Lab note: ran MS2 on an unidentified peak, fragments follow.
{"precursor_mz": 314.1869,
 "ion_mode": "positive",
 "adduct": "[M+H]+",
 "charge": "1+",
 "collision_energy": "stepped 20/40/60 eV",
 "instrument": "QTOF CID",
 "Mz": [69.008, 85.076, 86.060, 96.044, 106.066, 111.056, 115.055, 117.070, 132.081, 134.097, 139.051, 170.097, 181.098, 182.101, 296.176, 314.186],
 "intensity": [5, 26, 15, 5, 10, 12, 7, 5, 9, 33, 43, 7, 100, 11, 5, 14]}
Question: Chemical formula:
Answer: C18H23N3O2
Question: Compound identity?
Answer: N-(2,3-dihydro-1H-inden-5-yl)-4-(3-propyl-1,2,4-oxadiazol-5-yl)butanamide
Question: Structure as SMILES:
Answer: CCCc1noc(CCCC(=O)Nc2ccc3c(c2)CCC3)n1
